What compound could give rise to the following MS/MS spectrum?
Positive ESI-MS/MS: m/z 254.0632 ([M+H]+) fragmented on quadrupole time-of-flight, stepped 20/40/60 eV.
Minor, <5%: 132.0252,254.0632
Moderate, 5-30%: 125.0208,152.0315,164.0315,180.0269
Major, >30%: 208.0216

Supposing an [M+H]+ ion, M works out to 254.0632 - 1.0073 = 253.0559 Da.
Note: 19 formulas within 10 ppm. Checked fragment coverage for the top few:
C9H10F3NO4 -1.1 ppm, 100%
C7H15N3O3S2 +1.7 ppm, 100%
C12H9F2NO3 +3.5 ppm, 100%
C6H10F2N5O2P +7.5 ppm, 100%
Spectrum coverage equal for C12H9F2NO3 and C9H10F3NO4. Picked C12H9F2NO3, +3.5 ppm, RDBE 8.
Breaking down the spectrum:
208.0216 C10H4F2NO2+, loss of ethanol (C2H6O)
180.0269 C9H4F2NO+, loss of C3H6O2 (methyl acetate or propionic acid)
164.0315 C9H4F2N+, loss of C3H6O3
152.0315 C8H4F2N+, loss of C4H6O3
Portions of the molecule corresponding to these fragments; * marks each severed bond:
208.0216 *C(=O)c1cnc2c(F)cc(F)cc2c1O
180.0269 *c1cnc2c(F)cc(F)cc2c1O
164.0315 *c1cnc2c(F)cc(F)cc2c1*
The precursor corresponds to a C12H9F2NO3 species with structure CCOC(=O)c1cnc2c(F)cc(F)cc2c1O.
Isomeric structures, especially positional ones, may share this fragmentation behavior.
